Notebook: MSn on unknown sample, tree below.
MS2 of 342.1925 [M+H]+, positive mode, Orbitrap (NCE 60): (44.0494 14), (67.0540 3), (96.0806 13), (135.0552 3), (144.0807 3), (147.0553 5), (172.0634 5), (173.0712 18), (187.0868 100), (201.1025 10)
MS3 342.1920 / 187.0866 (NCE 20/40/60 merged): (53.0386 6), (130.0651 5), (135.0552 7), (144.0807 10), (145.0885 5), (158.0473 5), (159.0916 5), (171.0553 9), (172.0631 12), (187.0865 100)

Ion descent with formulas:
C18H24N5O2+, minus C7H13N3O gives C11H11N2O+
Which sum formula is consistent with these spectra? C18H23N5O2. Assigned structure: C1CN(Cc2nc(C(C)C)no2)CCC1n1c(=O)[nH]c2ccccc21.
